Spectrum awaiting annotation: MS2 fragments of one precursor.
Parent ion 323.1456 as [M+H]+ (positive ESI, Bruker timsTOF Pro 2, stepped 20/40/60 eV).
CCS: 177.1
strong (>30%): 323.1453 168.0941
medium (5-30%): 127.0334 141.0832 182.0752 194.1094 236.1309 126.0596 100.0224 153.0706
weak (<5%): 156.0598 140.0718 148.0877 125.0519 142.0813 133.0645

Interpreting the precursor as [M+H]+ gives M = 323.1456 - 1.0073, i.e. 322.1383 Da.
10 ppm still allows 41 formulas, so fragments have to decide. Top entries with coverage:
C11H20F2N6OS -1.3 ppm, 100%
C14H19FN6S +2.3 ppm, 97%
C12H21F2N4O2P +4.0 ppm, 96%
C13H23FN2O4S +6.4 ppm, 95%
Candidate C14H19FN6S preferred (+2.3 ppm, RDBE 8); candidates such as C11H20F2N6OS achieve the same coverage only with more heteroatom kinds.
Fragment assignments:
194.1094 C10H13FN3+, loss of C4H7N3S
182.0752 C8H12N3S+, loss of C6H8FN3
168.0941 C8H11FN3+, loss of C6H9N3S
127.0334 C5H7N2S+, loss of C9H13FN4
126.0596 C6H7FN2+, loss of C8H13N4S
Matched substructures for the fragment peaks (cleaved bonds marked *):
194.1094 *CCN(CC*)c1ncnc(CC)c1F
182.0752 *CCN(CC*)c1nc(CC)ns1
126.0596 *c1ncnc(CC)c1F
Answer: 4-ethyl-6-[4-(3-ethyl-1,2,4-thiadiazol-5-yl)piperazin-1-yl]-5-fluoropyrimidine; C14H19FN6S; c1(N2CCN(c3nc(CC)ns3)CC2)ncnc(CC)c1F
